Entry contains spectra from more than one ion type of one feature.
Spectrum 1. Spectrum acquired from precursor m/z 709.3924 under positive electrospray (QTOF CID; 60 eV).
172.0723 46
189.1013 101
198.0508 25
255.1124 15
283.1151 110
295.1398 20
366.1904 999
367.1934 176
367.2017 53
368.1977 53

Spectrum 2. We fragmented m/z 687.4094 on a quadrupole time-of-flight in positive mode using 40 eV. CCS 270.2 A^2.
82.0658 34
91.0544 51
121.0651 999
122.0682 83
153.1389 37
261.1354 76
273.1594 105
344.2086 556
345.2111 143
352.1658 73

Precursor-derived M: 343.2016 from 709.3924 as [2M+Na]+, 343.2011 from 687.4094 as [2M+H]+.
formula	C18H25N5O2
fragments	from the [2M+Na]+ precursor, 366.1904 C18H25N5NaO2+
smiles	CN(Cc1ccccc1OC)C(=O)c1nnn(C2CCNCC2)c1C
name	N-[(2-methoxyphenyl)methyl]-N,5-dimethyl-1-(piperidin-4-yl)-1H-1,2,3-triazole-4-carboxamide
